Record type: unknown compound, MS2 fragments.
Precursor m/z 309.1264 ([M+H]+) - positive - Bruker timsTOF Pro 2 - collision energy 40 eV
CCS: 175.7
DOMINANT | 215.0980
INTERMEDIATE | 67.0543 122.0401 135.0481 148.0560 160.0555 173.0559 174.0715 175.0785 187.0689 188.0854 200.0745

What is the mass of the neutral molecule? 308.1186
Give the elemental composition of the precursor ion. C16H14FN6+
Fragment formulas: 215.0980 C13H12FN2+; 200.0745 C12H9FN2+; 173.0559 C7H5N6+
Formula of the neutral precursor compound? C16H13FN6
Annotation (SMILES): N#Cc1ncn(Cc2nn(-c3ccc(F)cc3)c3c2CCC3)n1
